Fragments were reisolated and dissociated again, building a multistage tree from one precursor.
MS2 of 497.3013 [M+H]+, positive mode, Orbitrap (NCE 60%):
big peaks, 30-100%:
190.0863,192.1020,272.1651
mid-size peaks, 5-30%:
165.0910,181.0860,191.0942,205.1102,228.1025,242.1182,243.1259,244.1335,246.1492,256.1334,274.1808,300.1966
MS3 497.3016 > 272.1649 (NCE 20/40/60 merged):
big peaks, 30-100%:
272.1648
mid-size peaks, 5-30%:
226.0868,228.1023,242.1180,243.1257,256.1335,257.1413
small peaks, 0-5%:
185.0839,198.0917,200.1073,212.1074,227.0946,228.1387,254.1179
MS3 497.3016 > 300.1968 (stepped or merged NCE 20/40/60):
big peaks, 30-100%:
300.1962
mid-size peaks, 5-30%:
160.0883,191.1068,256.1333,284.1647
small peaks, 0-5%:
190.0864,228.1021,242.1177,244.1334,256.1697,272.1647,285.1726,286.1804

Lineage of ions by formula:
C29H41N2O5+ -(C12H19NO3)-> C17H22NO2+
C29H41N2O5+ -(C10H15NO3)-> C19H26NO2+
Anyone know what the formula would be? C29H40N2O5. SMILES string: CCC1C[N+]2([O-])CCc3cc(OC)c(OC)cc3C2CC1CC1NCCc2cc(OC)c(OC)cc21. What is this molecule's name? challenge-213.
